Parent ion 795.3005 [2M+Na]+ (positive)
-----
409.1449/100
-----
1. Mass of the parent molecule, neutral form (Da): 386.1554
2. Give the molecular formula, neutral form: C20H20F2N4O2
3. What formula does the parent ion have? C40H40F4N8NaO4+
4. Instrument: Bruker timsTOF Pro 2
5. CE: 20 eV
6. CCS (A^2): 274.8
